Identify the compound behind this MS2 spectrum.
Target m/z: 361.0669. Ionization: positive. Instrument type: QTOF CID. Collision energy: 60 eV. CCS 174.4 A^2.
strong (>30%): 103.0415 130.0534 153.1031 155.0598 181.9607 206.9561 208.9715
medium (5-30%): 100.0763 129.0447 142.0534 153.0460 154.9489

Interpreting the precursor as [M+H]+ gives M = 361.0669 - 1.0073, i.e. 360.0596 Da.
Allowing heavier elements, C16H17BrN4O fits at +2.9 ppm (RDBE 10).
Proposed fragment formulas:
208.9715 C8H6BrN2+, loss of C8H12N2O
181.9607 C7H5BrN+, loss of C9H13N3O
153.1031 C8H13N2O+, loss of C8H5BrN2
130.0534 C8H6N2+, loss of C8H12BrN2O
103.0415 C7H5N+, loss of C9H13BrN3O
Putative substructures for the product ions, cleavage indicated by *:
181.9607 *c1ccc(Br)cc1C#N
103.0415 *c1ccc(*)c(C#N)c1
The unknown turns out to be 5-bromo-2-[3-(3-tert-butyl-1,2,4-oxadiazol-5-yl)azetidin-1-yl]benzonitrile; its formula is C16H17BrN4O and its SMILES is CC(C)(C)c1noc(C2CN(c3ccc(Br)cc3C#N)C2)n1.
